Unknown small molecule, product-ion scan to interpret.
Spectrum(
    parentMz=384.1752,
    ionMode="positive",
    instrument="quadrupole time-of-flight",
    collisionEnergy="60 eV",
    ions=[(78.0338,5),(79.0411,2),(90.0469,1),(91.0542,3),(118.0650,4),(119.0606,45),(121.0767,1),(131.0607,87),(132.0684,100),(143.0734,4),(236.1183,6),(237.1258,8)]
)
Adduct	[M+H]+
Formula	C21H25N3O2S
Smiles	O=S(=O)(Cc1cccc(NCc2cnc3ccccn23)c1)C1CCCCC1
